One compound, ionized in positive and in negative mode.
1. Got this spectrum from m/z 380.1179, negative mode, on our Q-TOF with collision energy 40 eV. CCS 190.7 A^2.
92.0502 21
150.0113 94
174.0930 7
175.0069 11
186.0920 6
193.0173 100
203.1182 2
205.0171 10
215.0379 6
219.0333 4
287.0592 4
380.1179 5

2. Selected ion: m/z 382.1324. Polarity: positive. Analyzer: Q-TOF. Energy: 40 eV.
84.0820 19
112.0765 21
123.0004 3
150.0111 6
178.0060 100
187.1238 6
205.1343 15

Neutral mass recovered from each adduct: 381.1252 from 380.1179 as [M-H]-, 381.1251 from 382.1324 as [M+H]+.
formula	C21H20ClN3O2
fragments	from the [M+H]+ precursor, 205.1343 C12H17N2O+; 187.1238 C12H15N2+; 178.0060 C9H5ClNO+; 112.0765 C6H10NO+; 84.0820 C5H10N+
smiles	O=C(Nc1ccccc1)C1CCCN(C(=O)c2cc3cc(Cl)ccc3[nH]2)C1
name	1-(5-chloro-1H-indole-2-carbonyl)-N-phenylpiperidine-3-carboxamide
